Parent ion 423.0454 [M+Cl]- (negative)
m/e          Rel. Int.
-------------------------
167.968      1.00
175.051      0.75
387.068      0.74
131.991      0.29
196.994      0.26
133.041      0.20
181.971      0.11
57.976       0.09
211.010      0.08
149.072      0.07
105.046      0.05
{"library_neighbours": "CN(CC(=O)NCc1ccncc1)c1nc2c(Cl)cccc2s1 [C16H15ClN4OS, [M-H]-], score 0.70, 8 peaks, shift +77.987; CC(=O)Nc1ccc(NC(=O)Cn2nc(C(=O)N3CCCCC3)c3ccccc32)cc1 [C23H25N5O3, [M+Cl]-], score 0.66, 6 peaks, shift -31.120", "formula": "C18H17ClN4O2S", "fragments": "387.068 C18H16ClN4O2S-; 211.010 C9H8ClN2S-; 196.994 C8H6ClN2S-; 181.971 C7H3ClN2S-; 175.051 C9H7N2O2-; 167.968 C7H3ClNS-; 133.041 C7H5N2O-; 131.991 C7H2NS-", "smiles": "CC(=O)Nc1ccc(NC(=O)CN(C)c2nc3c(Cl)cccc3s2)cc1", "instrument": "Orbitrap ID-X, MSn scans merged into one pseudo-MS2", "collision_energy": "stepped or merged NCE 15/20/40/60"}
